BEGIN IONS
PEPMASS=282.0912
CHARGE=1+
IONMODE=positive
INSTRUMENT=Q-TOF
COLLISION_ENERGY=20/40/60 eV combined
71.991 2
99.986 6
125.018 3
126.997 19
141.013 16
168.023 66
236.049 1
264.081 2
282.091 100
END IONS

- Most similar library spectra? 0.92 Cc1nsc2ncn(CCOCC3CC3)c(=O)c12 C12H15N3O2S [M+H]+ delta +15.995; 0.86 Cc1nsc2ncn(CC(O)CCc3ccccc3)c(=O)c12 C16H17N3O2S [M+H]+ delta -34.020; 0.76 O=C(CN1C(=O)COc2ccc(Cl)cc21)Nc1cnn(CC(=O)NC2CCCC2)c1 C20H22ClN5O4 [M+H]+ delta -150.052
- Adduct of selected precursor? [M+H]+
- Formula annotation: C12H15N3O3S
- Proposed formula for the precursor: C12H16N3O3S+
- Major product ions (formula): 168.023 C6H6N3OS+
- Structure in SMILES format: Cc1nsc2ncn(CC(O)C3(O)CCC3)c(=O)c12
